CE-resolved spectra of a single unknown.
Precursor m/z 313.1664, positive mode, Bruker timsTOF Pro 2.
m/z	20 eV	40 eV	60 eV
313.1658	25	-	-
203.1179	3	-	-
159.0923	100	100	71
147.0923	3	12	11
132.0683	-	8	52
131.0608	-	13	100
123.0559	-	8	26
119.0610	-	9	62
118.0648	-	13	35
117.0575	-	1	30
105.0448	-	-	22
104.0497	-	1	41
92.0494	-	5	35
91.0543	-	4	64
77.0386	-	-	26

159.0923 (C10H11N2+) rules the low-energy spectrum, and 131.0608 (C8H7N2+) rules the high-energy one.
{"adduct": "[M+H]+", "fragments": "159.0923 C10H11N2+, 147.0923 C9H11N2+, 132.0683 C8H8N2+, 131.0608 C8H7N2+, 123.0559 C6H7N2O+, 119.0610 C7H7N2+, 105.0448 C6H5N2+, 104.0497 C7H6N+", "formula": "C17H20N4O2", "smiles": "CCn1c(CNc2ccc(OCCO)nc2)nc2ccccc21", "name": "2-[(5-{[(1-ethyl-1H-1,3-benzodiazol-2-yl)methyl]amino}pyridin-2-yl)oxy]ethan-1-ol"}
